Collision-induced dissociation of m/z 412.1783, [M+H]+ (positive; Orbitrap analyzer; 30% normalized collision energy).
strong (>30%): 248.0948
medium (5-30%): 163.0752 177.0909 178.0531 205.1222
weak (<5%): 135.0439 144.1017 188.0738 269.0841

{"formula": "C20H29NO6S", "smiles": "COC(=O)C1CCN(S(=O)(=O)CCCOc2cccc3c2OC(C)(C)C3)CC1"}
